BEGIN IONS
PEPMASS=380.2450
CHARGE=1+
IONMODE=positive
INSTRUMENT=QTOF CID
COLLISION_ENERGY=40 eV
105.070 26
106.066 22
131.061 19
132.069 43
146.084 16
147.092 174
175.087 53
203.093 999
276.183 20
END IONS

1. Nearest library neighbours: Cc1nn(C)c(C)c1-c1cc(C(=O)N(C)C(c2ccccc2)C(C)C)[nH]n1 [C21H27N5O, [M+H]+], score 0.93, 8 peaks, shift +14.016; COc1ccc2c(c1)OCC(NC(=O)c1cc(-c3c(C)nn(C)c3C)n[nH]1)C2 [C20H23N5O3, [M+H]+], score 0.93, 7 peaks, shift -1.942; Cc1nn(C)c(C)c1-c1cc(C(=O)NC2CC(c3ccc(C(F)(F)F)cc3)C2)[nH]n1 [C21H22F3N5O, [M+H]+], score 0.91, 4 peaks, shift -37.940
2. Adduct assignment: [M+H]+
3. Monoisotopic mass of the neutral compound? 379.2372
4. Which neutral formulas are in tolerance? C22H29N5O (+1.4 ppm), C21H33NO5 (+4.9 ppm), C18H35ClFN3O2 (-6.5 ppm); 24 CHNOPSFCl formulas within 10 ppm
5. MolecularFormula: C22H29N5O
6. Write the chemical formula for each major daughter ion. 203.093 C10H11N4O+, 175.087 C10H11N2O+
7. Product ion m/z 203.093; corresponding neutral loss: C12H19N
8. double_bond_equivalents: 11
9. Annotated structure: CCCCN(C(=O)c1cc(-c2c(C)nn(C)c2C)n[nH]1)C(C)c1ccccc1
